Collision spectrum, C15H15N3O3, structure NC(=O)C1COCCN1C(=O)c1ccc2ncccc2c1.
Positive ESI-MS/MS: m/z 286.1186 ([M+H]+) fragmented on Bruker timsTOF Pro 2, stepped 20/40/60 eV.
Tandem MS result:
HIGH (> 30 %)	129.0577 [C9H7N+],286.1200 [C15H16N3O3+]
MID (5–30 %)	128.0500 [C9H6N+],156.0464 [C10H6NO+],158.0606 [C10H8NO+],241.0977 [C14H13N2O2+]
LOW (≤ 5 %)	102.0469,183.0562 [C11H7N2O+]
Ion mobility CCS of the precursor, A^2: 168.1
